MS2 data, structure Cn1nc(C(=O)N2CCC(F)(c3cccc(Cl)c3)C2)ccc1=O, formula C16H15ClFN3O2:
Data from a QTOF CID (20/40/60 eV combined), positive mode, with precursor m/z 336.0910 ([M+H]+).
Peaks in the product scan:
strong (>30%): 128.062 163.031 [C10H8Cl+] 336.092 [C16H16ClFN3O2+]
medium (5-30%): 127.055 [C10H7+] 147.061 [C10H8F+] 148.069 [C10H9F+] 183.038 [C10H9ClF+] 316.085 [C16H15ClN3O2+]
